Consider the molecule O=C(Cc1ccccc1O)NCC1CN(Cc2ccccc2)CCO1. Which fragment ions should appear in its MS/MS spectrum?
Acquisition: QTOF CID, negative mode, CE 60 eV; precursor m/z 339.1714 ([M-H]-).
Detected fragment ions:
(77.0404; 3) (106.0425; 14) (107.0505; 100) (133.0298; 24)
Collision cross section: 182.7
